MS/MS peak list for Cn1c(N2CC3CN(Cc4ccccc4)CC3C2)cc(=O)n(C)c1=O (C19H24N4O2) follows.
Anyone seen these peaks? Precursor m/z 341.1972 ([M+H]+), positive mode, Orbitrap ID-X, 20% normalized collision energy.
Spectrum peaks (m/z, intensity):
Strong (>30%) | 341.197 [C19H25N4O2+], 91.054 [C7H7+]
Medium (5-30%) | 120.081 [C8H10N+], 201.139 [C13H17N2+], 111.092 [C6H11N2+], 231.113, 44.049 [C2H6N+]
Weak (<5%) | 253.134, 134.096 [C9H12N+], 141.066 [C6H9N2O2+]
